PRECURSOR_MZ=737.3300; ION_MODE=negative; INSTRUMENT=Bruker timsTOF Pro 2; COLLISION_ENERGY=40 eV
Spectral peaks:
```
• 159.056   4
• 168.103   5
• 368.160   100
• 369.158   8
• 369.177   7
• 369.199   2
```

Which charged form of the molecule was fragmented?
[2M-H]-
Neutral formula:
C20H23N3O4
Best-matching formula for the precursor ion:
C40H45N6O8-
Structural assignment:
Cc1nn(CC(=O)N2C(C(=O)O)CC3CCCCC32)c(=O)c2ccccc12
